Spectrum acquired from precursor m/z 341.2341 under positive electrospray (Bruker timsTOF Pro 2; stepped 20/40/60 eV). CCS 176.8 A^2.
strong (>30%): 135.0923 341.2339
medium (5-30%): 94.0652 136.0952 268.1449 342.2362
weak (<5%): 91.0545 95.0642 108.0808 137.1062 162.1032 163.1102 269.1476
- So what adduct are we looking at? [M+H]+
- Neutral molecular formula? C20H28N4O
- SMILES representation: CCN(CC)C(=O)c1ccc(CNC2CCCc3c2cnn3C)cc1
- Which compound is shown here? N,N-diethyl-4-{[(1-methyl-4,5,6,7-tetrahydro-1H-indazol-4-yl)amino]methyl}benzamide
